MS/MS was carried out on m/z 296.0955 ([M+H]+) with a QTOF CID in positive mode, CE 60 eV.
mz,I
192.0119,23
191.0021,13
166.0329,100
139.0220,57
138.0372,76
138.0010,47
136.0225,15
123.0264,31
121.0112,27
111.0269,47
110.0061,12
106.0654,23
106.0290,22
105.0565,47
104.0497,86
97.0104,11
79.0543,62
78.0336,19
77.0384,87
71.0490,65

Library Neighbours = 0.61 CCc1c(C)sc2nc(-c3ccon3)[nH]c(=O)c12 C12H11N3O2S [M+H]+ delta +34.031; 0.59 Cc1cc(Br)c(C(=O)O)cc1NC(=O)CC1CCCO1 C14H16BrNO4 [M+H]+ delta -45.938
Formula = C14H17NO4S
Groups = ester; amide; methoxy; thiophene
Smiles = COC(=O)c1c(NC(=O)C2CCCO2)sc2c1CCC2
